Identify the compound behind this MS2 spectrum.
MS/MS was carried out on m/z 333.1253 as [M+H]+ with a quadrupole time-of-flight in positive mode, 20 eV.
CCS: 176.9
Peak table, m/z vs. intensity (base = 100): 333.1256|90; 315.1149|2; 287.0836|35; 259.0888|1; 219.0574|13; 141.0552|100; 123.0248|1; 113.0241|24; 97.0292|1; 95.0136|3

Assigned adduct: [M+H]+. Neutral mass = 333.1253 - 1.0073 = 332.1180 Da.
76 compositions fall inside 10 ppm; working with C17H17FN2O4 (+2.4 ppm; RDBE 10).
Interpretation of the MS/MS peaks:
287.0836 C15H12FN2O3+, loss of ethanol (C2H6O)
219.0574 C11H8FN2O2+, loss of C6H10O2
Rough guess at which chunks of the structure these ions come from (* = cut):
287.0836 *C(=O)C1(C(=O)Nc2noc(-c3ccccc3F)c2C)CC1
219.0574 *C(=O)Nc1noc(-c2ccccc2F)c1C
So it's CCOC(=O)C1(C(=O)Nc2noc(-c3ccccc3F)c2C)CC1, which fits C17H17FN2O4.
